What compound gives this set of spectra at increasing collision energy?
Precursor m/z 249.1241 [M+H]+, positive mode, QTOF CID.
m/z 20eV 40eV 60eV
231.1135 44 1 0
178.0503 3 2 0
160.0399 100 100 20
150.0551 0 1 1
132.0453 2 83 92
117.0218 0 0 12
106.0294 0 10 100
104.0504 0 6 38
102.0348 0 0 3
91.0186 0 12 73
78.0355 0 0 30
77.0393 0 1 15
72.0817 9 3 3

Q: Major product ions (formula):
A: 231.1135 C13H15N2O2+; 160.0399 C9H6NO2+; 132.0453 C8H6NO+; 117.0218 C7H3NO+; 104.0504 C7H6N+; 78.0355 C5H4N+; 77.0393 C6H5+
Q: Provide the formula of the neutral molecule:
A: C13H16N2O3
Q: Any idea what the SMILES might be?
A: Cc1nc2c(C(=O)N(C)C(C)CO)cccc2o1
